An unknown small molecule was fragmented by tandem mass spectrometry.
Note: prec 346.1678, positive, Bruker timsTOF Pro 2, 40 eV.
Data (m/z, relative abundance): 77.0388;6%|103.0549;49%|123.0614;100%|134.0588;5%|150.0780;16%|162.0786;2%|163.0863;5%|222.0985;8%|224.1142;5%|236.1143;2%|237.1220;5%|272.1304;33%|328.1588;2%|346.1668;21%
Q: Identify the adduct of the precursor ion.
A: [M+H]+
Q: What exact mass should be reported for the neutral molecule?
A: 345.1601
Q: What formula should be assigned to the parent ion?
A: C17H21FN5O2+
Q: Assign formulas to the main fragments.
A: 272.1304 C14H15FN5+; 237.1220 C10H15N5O2+; 222.0985 C9H12N5O2+; 123.0614 C8H8F+; 77.0388 C6H5+
Q: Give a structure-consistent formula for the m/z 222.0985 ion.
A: C9H12N5O2+
Q: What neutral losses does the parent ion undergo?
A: C3H6O2 (C3H6O2 (methyl acetate or propionic acid)) to 272.1304
Q: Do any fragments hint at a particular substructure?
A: 77.0388 = phenyl
Q: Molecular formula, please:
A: C17H20FN5O2
Q: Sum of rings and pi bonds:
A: 10
Q: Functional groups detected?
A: alcohol; aniline nitrogen; benzene ring; imidazole; pyrimidine; aryl fluoride
Q: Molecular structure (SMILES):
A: CN(CCc1ccc(F)cc1)c1ncnc2c1ncn2C(CO)CO
Q: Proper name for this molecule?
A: 2-(6-{[2-(4-fluorophenyl)ethyl](methyl)amino}-9H-purin-9-yl)propane-1,3-diol
